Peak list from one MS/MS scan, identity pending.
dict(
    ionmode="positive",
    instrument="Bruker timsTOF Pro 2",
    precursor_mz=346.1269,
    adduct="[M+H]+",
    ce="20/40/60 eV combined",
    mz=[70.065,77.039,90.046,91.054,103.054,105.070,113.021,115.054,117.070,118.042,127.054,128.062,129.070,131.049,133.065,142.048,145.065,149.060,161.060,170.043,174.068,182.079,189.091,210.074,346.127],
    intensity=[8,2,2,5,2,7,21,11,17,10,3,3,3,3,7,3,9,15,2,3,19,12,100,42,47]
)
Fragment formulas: 210.074 C8H11F3NO2+, 189.091 C12H13O2+, 113.021 C3H4F3O+
The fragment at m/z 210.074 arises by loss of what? C8H8O2
Neutral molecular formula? C16H18F3NO4
Candidate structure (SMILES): O=C(COCC(F)(F)F)N1CCCC1c1cccc2c1OCCO2
